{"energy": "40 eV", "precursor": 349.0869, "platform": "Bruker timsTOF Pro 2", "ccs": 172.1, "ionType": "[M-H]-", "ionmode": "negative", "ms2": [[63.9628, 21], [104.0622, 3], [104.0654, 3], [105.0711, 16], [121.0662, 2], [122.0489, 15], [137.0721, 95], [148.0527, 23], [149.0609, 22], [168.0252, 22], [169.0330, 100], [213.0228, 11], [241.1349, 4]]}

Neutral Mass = 350.0936
Precursor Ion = C16H17N2O5S-
Fragments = 169.0330 C8H9O2S-; 168.0252 C8H8O2S-; 149.0609 C9H9O2-; 148.0527 C9H8O2-; 137.0721 C7H9N2O-
Formula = C16H18N2O5S
Rdbe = 9
Groups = carboxylic acid; aniline nitrogen; sulfonamide; benzene ring; pyridine
Smiles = Cc1cc(S(=O)(=O)Nc2c(C)ccn(C)c2=O)cc(C(=O)O)c1C
